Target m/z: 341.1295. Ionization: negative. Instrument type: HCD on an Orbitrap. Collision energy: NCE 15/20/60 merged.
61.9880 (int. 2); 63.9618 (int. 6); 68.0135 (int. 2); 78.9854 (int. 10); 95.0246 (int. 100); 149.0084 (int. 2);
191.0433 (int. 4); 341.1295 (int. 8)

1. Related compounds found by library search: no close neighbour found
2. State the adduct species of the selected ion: [M-H]-
3. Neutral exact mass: 342.1362
4. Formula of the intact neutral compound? C14H22N4O4S
5. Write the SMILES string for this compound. n1cccnc1OC1CCC(NC(=O)CN(C)S(C)(=O)=O)CC1
